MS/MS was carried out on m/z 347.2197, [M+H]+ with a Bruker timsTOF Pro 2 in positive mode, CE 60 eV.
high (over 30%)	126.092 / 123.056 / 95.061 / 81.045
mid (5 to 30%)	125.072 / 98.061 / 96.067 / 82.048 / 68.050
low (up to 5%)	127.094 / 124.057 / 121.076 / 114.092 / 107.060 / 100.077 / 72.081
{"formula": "C17H26N6O2", "smiles": "CCN1CCOC(CNC(=O)CCc2c[nH]cn2)C1c1ccnn1C"}
